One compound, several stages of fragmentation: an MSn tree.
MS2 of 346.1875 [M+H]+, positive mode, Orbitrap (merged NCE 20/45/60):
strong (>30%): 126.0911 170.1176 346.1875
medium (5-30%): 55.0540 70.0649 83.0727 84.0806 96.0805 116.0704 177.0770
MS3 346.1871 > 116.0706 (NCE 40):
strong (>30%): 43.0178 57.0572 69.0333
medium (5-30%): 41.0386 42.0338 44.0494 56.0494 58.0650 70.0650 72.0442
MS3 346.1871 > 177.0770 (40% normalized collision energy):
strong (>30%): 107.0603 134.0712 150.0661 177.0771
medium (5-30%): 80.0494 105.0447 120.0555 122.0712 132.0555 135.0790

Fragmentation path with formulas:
C17H24N5O3+ -(C12H14N4O)-> C5H10NO2+
C17H24N5O3+ -(C9H15NO2)-> C8H9N4O+
FORMULA: C17H23N5O3
SMILES: c1nn(C)cc1-c1cnc(OC2CCN(C3COCC3O)CC2)nc1
